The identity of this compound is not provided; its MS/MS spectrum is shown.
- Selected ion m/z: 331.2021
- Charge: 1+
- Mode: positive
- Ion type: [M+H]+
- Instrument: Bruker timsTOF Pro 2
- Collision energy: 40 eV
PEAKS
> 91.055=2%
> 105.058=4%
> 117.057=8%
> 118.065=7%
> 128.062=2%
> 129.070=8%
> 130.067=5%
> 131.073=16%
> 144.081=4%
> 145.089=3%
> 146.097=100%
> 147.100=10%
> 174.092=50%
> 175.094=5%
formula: C19H26N2O3
smiles: O=C(NC1CC(O)C12CCOCC2)c1cc(C2CC2)[nH]c1C1CC1
